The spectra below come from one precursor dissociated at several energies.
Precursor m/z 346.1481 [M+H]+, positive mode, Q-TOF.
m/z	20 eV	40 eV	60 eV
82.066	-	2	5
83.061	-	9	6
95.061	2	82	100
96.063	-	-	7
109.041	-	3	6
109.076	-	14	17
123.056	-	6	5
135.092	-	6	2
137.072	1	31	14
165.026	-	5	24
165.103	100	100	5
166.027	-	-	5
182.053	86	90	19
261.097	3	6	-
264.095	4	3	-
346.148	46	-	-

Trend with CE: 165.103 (C9H13N2O+) dominant early, 95.061 (C5H7N2+) dominant late.
Fragments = 182.053 C8H6F2N3+; 165.103 C9H13N2O+; 165.026 C8H3F2N2+; 137.072 C7H9N2O+; 109.076 C6H9N2+; 95.061 C5H7N2+
Formula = C17H17F2N5O
Smiles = Cn1cc(C2OCCCC2Nc2ncnc3cc(F)c(F)cc23)cn1
